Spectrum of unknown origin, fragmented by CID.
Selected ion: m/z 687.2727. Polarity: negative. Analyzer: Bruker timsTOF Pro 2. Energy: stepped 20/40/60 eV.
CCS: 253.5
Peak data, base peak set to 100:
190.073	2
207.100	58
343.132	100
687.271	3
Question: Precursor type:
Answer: [2M-H]-
Question: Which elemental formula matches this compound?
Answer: C16H17FN6O2
Question: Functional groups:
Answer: amide, benzene ring, pyrazole, pyrimidine, aryl fluoride
Question: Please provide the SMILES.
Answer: Cn1ncc2c(=O)[nH]c(NCCNC(=O)Cc3ccc(F)cc3)nc21
